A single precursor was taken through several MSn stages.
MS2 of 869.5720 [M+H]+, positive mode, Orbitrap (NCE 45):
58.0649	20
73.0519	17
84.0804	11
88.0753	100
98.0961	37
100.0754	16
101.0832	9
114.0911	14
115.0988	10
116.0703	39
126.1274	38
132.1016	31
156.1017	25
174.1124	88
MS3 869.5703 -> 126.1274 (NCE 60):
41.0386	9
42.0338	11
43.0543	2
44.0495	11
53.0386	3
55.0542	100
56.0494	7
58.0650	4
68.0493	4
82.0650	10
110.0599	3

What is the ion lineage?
C46H81N2O13+ -(C38H65NO13)-> C8H16N+
formula: C46H80N2O13
class: Organic oxygen compounds > Organooxygen compounds > Carbohydrates and carbohydrate conjugates
name: Tilmicosin
smiles: CCC1OC(=O)CC(O)C(C)C(OC2OC(C)C(O)C(N(C)C)C2O)C(CCN2CC(C)CC(C)C2)CC(C)C(=O)C=CC(C)=CC1COC1OC(C)C(O)C(OC)C1OC
